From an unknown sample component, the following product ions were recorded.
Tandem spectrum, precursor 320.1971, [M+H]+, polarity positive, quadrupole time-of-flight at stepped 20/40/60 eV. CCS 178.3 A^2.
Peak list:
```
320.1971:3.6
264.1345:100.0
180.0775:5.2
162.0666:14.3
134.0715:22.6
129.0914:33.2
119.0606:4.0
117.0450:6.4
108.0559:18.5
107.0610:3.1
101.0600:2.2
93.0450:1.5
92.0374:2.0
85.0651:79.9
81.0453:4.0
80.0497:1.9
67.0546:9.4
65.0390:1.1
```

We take [M+H]+, so the intact neutral weighs 320.1971 - 1.0073 = 319.1898 Da.
16 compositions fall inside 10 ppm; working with C17H25N3O3 (+0.7 ppm; RDBE 7).
How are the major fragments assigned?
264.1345 C13H18N3O3+, loss of butene (C4H8)
180.0775 C8H10N3O2+, loss of C9H16O
162.0666 C8H8N3O+, loss of C9H18O2
134.0715 C7H8N3+, loss of C10H18O3
129.0914 C7H13O2+, loss of C10H13N3O
108.0559 C5H6N3+, loss of C12H20O3
85.0651 C5H9O+, loss of C12H17N3O2
67.0546 C5H7+, loss of C12H19N3O3
Bond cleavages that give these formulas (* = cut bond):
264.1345 *n1cc(C#N)cc1NC(=O)C(C)OCC1CCCO1
180.0775 *OC(C)C(=O)Nc1cc(C#N)cn1*
162.0666 *C(C)C(=O)Nc1cc(C#N)cn1*
129.0914 *C(C)OCC1CCCO1
The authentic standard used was N-(1-tert-butyl-4-cyano-1H-pyrrol-2-yl)-2-[(oxolan-2-yl)methoxy]propanamide, C17H25N3O3, SMILES CC(OCC1CCCO1)C(=O)Nc1cc(C#N)cn1C(C)(C)C.
Isomers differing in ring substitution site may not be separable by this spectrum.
